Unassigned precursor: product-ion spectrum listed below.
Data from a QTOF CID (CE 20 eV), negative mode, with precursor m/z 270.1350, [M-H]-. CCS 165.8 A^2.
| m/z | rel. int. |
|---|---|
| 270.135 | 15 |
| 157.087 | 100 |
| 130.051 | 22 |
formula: C13H21NO5
smiles: CC1CCC(CCC(=O)N2CCOCC2C(=O)O)O1
